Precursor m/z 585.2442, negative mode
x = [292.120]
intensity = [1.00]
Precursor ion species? [2M-H]-. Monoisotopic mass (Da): 293.1263. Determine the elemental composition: C15H19NO5. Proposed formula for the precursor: C30H37N2O10-. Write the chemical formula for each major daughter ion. 292.120 C15H18NO5-. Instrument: Bruker timsTOF Pro 2. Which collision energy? 20 eV. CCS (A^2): 227.1.
